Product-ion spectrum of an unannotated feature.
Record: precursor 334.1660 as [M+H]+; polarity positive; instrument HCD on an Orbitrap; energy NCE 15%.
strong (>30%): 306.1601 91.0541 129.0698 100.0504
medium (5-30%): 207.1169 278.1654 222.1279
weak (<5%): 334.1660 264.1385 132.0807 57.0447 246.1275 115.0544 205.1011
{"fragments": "264.1385 C18H18NO+; 222.1279 C16H16N+; 207.1169 C16H15+; 129.0698 C10H9+; 91.0541 C7H7+", "formula": "C19H19N5O", "groups": "amide, benzene ring", "smiles": "O=C(Cn1cnnn1)N1CCc2ccccc2C1Cc1ccccc1"}
